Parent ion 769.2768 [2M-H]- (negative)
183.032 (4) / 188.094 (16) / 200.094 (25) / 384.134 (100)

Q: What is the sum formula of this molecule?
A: C18H20ClN7O
Q: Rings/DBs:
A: 12
Q: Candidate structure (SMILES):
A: CCc1nnc(C2CN(C(=O)c3ccc(Cl)cc3NC)Cc3c[nH]nc32)[nH]1
Q: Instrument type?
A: Bruker timsTOF Pro 2
Q: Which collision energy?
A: 40 eV
Q: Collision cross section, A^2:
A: 281.5
